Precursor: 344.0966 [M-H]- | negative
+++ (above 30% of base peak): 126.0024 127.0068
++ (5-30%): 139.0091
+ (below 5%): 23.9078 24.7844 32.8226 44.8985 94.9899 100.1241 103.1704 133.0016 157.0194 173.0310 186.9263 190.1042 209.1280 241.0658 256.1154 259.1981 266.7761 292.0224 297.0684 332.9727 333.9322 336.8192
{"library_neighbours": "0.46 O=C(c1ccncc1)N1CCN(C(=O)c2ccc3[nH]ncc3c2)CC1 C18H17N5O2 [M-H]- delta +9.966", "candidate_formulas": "C18H19NO4S (+1.2 ppm), C10H24ClN5O2S2 (-6.1 ppm), C10H17F6NO5 (+8.1 ppm); 74 CHNOPSFCl formulas within 10 ppm", "formula": "C18H19NO4S", "groups": "carboxylic acid, amide, alcohol, benzene ring, thiophene", "name": "rac-5-({[(1R,2R)-1-(hydroxymethyl)-2-phenylcyclobutyl]methyl}carbamoyl)thiophene-3-carboxylic acid", "smiles": "O=C(O)c1csc(C(=O)NCC2(CO)CCC2c2ccccc2)c1", "instrument": "Bruker timsTOF Pro 2", "collision_energy": "60 eV", "ccs": "197.9"}
